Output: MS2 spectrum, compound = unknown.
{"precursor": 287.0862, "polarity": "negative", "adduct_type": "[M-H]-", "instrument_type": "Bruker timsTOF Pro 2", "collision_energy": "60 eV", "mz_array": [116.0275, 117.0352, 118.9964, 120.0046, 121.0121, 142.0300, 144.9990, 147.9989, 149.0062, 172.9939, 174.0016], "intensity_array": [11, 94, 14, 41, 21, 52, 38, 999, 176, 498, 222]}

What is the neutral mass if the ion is [M-H]-? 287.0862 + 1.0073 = 288.0935 Da.
Against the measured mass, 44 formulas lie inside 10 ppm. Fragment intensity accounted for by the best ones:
C15H16N2O2S +0.8 ppm, 100%
C10H17ClN6S +3.8 ppm, 100%
C8H19ClFN4O2P +5.8 ppm, 96%
C8H13FN8OS +6.1 ppm, 100%
C7H15ClF2N6O2 +7.5 ppm, 96%
The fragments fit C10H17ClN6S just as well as C15H16N2O2S, but the true formula is C15H16N2O2S (+0.8 ppm, RDBE 9).
Which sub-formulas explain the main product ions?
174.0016 C9H4NOS-, loss of C6H11NO
172.9939 C9H3NOS-, loss of C6H12NO
144.9990 C8H3NS-, loss of C7H12NO2
120.0046 C7H4S-, loss of C8H11N2O2
Annotation: NC(=O)c1cc(-c2csc(C3CCCC3)n2)ccc1O, C15H16N2O2S
